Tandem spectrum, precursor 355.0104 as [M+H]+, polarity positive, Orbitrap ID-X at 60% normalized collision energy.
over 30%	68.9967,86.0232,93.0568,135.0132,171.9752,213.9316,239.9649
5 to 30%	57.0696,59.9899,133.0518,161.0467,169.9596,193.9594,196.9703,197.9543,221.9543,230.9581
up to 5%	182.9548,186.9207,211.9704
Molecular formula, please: C14H15BrN2O2S
Assigned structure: CC(C)CSc1nc(O)cc(=O)n1-c1ccc(Br)cc1
